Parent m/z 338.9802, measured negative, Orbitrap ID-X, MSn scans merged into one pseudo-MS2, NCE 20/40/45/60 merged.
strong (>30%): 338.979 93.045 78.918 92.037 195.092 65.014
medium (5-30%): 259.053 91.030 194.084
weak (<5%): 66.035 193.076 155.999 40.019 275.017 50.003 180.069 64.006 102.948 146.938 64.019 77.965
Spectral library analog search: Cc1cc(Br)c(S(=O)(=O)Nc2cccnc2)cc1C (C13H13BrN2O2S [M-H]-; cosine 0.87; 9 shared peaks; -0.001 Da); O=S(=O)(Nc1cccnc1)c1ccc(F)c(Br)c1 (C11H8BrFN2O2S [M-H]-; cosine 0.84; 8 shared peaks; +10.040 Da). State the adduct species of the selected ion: [M-H]-. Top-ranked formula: C13H13BrN2O2S. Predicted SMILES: Cc1cc(Br)c(S(=O)(=O)Nc2ccncc2)cc1C.
